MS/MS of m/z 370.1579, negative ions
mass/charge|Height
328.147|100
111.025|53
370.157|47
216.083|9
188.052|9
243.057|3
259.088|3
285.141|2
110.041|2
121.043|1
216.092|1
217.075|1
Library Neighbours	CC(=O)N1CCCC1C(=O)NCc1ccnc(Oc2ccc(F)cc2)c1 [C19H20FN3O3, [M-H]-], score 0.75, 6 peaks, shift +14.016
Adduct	[M-H]-
Candidate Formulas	C20H22FN3O3 (+1.8 ppm), C16H26F4NO2P (+3.9 ppm), C16H31Cl2NO4 (+5.8 ppm); 71 CHNOPSFCl formulas within 10 ppm
Formula	C20H22FN3O3
Fragments	328.147 C18H19FN3O2-, 188.052 C11H7FNO-, 111.025 C6H4FO-
Smiles	CC(=O)N1CCCC(C(=O)NCc2ccc(Oc3cccc(F)c3)nc2)C1
Instrument	Bruker timsTOF Pro 2
Collision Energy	20/40/60 eV combined
Ccs	197.0
